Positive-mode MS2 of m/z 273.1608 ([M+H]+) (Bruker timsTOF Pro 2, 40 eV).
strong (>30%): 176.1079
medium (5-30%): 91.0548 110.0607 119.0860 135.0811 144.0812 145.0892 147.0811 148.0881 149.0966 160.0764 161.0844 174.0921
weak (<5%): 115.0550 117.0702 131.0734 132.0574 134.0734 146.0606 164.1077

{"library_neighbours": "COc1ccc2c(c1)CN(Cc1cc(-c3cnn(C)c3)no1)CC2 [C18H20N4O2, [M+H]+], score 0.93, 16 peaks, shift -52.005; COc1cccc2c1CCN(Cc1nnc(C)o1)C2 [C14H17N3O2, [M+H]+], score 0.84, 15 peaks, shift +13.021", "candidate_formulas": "C13H21FN2O3 (-0.4 ppm), C16H20N2O2 (+3.8 ppm), C11H20F4N2O (+8.6 ppm); 15 CHNOPSFCl formulas within 10 ppm", "formula": "C16H20N2O2", "groups": "methoxy, tertiary amine, benzene ring", "smiles": "COc1ccc2c(c1)CN(Cc1nc(C)c(C)o1)CC2"}
